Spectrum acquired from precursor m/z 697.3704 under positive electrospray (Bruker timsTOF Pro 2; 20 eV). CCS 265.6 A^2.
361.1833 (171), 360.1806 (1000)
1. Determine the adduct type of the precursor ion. [2M+Na]+
2. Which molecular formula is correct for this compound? C19H23N5O
3. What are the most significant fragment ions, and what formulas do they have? 360.1806 C19H23N5NaO+
